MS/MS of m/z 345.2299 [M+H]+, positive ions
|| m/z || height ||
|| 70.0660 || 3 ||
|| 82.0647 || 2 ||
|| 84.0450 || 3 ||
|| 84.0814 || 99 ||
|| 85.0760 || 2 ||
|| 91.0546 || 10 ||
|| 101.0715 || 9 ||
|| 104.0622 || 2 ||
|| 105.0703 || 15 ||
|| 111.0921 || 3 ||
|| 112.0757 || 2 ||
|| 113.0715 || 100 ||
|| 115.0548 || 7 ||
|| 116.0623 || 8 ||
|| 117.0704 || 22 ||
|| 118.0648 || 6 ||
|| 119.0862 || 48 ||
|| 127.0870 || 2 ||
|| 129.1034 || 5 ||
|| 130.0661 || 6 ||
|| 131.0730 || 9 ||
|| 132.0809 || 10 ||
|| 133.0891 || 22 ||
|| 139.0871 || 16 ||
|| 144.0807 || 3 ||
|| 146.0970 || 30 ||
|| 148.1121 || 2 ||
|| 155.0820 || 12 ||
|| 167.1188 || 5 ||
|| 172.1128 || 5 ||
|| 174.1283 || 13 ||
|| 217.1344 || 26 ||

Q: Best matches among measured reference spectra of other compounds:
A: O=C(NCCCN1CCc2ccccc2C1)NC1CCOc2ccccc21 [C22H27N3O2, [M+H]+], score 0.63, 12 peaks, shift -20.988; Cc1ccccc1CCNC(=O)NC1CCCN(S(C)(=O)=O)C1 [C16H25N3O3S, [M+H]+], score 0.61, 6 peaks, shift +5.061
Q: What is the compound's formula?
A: C19H28N4O2
Q: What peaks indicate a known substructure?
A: 91.0546 = benzyl/tropylium
Q: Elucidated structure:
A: O=C(NCCCN1CCc2ccccc2C1)NC1CCCCNC1=O
Q: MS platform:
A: Bruker timsTOF Pro 2
Q: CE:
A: 60 eV
